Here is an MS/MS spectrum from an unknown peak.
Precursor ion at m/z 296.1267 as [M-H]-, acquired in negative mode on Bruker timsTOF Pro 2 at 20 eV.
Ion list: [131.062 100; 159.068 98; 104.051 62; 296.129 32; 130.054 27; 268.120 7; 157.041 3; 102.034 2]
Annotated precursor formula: C14H14N7O-
Peak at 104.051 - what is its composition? C7H6N-
Neutral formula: C14H15N7O
IHD? 11
Resolved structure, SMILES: Cc1cc(NC(=O)Cc2ccc(-n3cnnn3)cc2)n(C)n1
What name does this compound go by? N-(1,3-dimethyl-1H-pyrazol-5-yl)-2-[4-(1H-1,2,3,4-tetrazol-1-yl)phenyl]acetamide
